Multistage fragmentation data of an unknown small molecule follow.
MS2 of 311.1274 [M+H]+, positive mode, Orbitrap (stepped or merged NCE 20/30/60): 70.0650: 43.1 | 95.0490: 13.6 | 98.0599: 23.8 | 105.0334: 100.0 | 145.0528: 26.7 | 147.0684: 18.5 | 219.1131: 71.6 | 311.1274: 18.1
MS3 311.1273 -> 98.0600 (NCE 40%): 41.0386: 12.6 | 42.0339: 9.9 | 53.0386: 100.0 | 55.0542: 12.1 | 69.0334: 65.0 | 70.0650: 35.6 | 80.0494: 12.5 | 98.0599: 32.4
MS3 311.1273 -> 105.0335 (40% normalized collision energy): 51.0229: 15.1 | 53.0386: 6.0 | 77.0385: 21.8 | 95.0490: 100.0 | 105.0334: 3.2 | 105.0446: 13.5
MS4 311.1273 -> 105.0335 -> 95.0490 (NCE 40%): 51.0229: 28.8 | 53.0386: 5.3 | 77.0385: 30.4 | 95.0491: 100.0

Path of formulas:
C14H20ClN4O2+ -(C9H12ClN3O)-> C5H8NO+
C14H20ClN4O2+ -(C7H15ClN4O)-> C7H5O+
1. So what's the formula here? C14H19ClN4O2
2. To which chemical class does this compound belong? Benzoic acids and derivatives
3. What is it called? Cl-amidine
4. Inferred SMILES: C(CCN=C(N)CCl)C(NC(=O)c1ccccc1)C(N)=O
